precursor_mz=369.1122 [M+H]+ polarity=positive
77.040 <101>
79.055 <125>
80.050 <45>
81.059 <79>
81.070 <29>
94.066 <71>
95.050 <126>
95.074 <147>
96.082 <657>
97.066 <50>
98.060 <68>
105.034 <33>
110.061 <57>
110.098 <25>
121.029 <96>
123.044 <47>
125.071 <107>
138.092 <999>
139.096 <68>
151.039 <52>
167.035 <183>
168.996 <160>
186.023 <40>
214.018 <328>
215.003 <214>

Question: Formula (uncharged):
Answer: C16H20N2O6S
Question: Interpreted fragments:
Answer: 214.018 C8H8NO4S+; 168.996 C7H5O3S+; 138.092 C8H12NO+; 125.071 C6H9N2O+; 96.082 C6H10N+; 95.074 C6H9N+; 95.050 C6H7O+; 79.055 C6H7+
Question: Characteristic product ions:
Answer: 77.040 = phenyl
Question: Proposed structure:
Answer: CCC(NS(=O)(=O)c1ccc(C(=O)O)cc1OC)c1c(C)noc1C
Question: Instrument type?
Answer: Bruker timsTOF Pro 2
Question: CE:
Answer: 40 eV
Question: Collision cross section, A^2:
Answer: 186.1
